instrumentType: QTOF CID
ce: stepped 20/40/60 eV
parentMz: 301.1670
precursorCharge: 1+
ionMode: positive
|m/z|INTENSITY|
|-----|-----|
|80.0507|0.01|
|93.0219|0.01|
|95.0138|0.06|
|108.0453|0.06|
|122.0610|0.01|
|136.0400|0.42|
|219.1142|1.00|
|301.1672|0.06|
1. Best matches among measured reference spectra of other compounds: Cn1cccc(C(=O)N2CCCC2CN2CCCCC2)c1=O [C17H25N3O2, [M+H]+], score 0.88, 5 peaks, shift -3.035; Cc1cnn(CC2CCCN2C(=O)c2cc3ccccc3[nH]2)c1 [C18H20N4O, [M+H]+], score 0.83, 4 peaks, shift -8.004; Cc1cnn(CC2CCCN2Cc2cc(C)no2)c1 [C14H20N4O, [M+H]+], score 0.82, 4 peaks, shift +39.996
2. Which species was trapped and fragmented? [M+H]+
3. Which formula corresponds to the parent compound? C16H20N4O2
4. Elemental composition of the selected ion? C16H21N4O2+
5. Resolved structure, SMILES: COc1ccc(C(=O)N2CCCC2Cn2ccnc2C)cn1
6. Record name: 2-methoxy-5-{2-[(2-methyl-1H-imidazol-1-yl)methyl]pyrrolidine-1-carbonyl}pyridine
